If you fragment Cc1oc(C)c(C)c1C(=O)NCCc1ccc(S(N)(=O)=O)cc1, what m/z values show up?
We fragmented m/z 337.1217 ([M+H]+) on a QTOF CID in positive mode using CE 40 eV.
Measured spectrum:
185.096(13) | 137.060(100) | 136.052(11) | 135.045(8) | 120.081(11) | 111.081(16) | 105.070(10) | 103.055(19)
